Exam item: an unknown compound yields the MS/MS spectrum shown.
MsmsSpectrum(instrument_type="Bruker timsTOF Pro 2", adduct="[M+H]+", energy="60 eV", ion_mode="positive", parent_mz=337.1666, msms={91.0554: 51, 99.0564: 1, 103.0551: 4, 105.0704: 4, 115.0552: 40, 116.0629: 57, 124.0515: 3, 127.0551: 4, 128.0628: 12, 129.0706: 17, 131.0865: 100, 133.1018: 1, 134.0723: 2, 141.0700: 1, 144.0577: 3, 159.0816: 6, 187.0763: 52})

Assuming [M+H]+, subtracting the adduct gives 337.1666 - 1.0073 = 336.1593 Da for the neutral.
Candidates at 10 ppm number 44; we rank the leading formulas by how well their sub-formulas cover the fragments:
C16H21FN4O3 -1.3 ppm, 100%
C19H20N4O2 +2.1 ppm, 100%
C12H17FN10O +6.7 ppm, 100%
Equally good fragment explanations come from C19H20N4O2 and C16H21FN4O3. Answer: C19H20N4O2, with +2.1 ppm error and RDBE 12.
Here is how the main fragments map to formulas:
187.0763 C12H11O2+, loss of C7H10N4
159.0816 C11H11O+, loss of C8H10N4O
131.0865 C10H11+, loss of C9H10N4O2
129.0706 C10H9+, loss of C9H12N4O2
128.0628 C10H8+, loss of C9H13N4O2
127.0551 C10H7+, loss of C9H14N4O2
124.0515 C5H6N3O+, loss of C14H15NO
116.0629 C9H8+, loss of C10H13N4O2
115.0552 C9H7+, loss of C10H14N4O2
Substructures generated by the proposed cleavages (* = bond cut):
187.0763 *C(=O)c1oc2c(C)ccc(C)c2c1C
159.0816 *c1oc2c(C)ccc(C)c2c1C
124.0515 *C(=O)Nc1cc(C)nn1*
Compound: Cc1cc(NC(=O)c2oc3c(C)ccc(C)c3c2C)n(CCC#N)n1; Formula: C19H20N4O2
